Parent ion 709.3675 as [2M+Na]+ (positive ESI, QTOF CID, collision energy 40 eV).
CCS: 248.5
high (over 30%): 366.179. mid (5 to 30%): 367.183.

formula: C19H25N3O3
fragments: 366.179 C19H25N3NaO3+
